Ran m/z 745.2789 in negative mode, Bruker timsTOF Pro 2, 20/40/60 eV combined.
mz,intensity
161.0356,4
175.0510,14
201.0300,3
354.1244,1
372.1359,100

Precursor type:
[2M-H]-
Molecular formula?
C22H19N3O3
What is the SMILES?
CC(NC(=O)Cn1c(=O)[nH]c(=O)c2ccccc21)c1ccc2ccccc2c1
